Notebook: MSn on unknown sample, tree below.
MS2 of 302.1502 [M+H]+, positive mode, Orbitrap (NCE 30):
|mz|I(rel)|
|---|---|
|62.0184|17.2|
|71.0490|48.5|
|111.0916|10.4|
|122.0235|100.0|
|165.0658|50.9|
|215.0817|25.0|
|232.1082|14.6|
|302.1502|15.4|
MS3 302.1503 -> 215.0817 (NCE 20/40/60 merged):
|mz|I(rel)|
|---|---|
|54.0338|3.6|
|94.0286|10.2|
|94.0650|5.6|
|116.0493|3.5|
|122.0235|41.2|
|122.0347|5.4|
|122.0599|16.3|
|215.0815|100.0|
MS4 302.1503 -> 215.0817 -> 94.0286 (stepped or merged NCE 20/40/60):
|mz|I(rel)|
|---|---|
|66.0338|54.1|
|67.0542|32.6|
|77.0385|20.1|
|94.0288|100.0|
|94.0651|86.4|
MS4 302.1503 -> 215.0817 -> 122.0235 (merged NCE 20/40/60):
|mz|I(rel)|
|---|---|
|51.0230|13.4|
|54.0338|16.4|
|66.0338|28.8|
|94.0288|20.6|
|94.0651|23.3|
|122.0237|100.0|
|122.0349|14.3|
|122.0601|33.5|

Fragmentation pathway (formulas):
C16H20N3O3+ -(C4H9NO)-> C12H11N2O2+ -(C7H7NO)-> C5H4NO+
C16H20N3O3+ -(C4H9NO)-> C12H11N2O2+ -(C6H7N)-> C6H4NO2+
Question: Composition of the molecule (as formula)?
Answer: C16H19N3O3
Question: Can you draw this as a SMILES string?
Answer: O=C(NCCn1cccc1)c1ccc(OC2CCOC2)nc1
